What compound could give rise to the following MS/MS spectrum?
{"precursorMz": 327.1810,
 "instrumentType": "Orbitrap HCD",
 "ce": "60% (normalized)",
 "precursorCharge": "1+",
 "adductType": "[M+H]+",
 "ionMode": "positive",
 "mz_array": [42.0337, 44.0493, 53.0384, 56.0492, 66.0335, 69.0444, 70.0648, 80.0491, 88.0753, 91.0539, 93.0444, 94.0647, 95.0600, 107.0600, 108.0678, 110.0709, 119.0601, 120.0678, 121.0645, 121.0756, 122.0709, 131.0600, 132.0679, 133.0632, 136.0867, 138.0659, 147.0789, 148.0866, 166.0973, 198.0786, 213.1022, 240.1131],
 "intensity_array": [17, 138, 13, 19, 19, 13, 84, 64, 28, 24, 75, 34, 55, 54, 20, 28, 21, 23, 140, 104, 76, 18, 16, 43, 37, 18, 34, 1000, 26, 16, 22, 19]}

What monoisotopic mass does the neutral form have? 326.1743. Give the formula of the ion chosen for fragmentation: C18H23N4O2+. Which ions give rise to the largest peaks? 148.0866 C8H10N3+; 121.0645 C8H9O+; 44.0493 C2H6N+. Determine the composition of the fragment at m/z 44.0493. C2H6N+. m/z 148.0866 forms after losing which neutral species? C10H13NO2. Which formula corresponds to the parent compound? C18H22N4O2. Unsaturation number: 10. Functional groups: amide; methoxy; aniline nitrogen; benzene ring. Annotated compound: 2-(3-methoxyphenyl)-N-methyl-N-[1-(6-methylpyridazin-3-yl)azetidin-3-yl]acetamide. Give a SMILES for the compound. C(C(=O)N(C)C1CN(c2ccc(C)nn2)C1)c1cccc(OC)c1.
